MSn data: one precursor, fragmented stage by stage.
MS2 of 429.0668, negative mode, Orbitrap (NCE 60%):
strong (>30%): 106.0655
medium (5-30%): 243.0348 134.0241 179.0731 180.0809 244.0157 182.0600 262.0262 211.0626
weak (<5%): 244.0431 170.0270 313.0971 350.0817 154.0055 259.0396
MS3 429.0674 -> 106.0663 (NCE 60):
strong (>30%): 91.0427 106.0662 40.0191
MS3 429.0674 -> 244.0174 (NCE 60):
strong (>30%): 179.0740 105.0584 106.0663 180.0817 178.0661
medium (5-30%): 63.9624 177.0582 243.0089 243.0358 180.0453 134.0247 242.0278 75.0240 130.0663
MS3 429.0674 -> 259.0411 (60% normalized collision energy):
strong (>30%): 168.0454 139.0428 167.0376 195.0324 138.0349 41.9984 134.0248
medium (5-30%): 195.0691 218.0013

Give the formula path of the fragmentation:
C21H18ClN2O4S- -(C14H10ClNO4S)-> C7H8N-
C21H18ClN2O4S- -(C8H11NO2S)-> C13H7ClNO2-
{"adduct": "[M-H]-", "formula": "C21H19ClN2O4S", "smiles": "COc1ccc(NC(=O)c2ccc(Cl)c(S(=O)(=O)Nc3cccc(C)c3)c2)cc1"}
